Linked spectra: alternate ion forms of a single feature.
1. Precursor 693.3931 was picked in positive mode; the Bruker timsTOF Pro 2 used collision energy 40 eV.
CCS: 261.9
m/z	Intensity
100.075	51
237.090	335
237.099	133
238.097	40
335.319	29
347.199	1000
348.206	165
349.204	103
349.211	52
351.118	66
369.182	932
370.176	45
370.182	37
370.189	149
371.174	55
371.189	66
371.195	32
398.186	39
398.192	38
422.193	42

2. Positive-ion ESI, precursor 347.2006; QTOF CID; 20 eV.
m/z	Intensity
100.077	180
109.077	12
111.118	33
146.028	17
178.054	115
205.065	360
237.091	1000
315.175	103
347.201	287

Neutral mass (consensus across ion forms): 346.1929 from 693.3931 as [2M+H]+, 346.1933 from 347.2006 as [M+H]+
{"formula": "C16H30N2O4S", "fragments": "from the [2M+H]+ precursor, 347.199 C16H31N2O4S+, 237.090 C8H17N2O4S+, 100.075 C5H10NO+", "name": "(2R,4S)-N-(1-cyclohexylethyl)-1-methanesulfonyl-4-methoxy-N-methylpyrrolidine-2-carboxamide", "smiles": "COC1CC(C(=O)N(C)C(C)C2CCCCC2)N(S(C)(=O)=O)C1"}
